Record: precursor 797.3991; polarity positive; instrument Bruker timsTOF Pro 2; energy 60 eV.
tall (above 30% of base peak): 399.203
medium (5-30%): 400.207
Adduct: [2M+H]+
Formula: C21H26N4O4
